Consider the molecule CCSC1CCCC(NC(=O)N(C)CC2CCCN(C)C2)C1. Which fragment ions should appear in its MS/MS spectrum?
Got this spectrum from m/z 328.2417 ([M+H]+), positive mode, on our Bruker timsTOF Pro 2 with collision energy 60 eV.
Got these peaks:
mz,intensity,formula
112.112,100,C7H14N+
110.097,73,C7H12N+
81.070,30,C6H9+
79.054,14,C6H7+
95.073,8,C6H9N+
98.097,7,C6H12N+
94.065,7,C6H8N+
143.154,4,C8H19N2+
84.081,4,C5H10N+
70.065,3,C4H8N+
77.038,3,C6H5+
69.070,3,C5H9+
82.065,2,C5H8N+
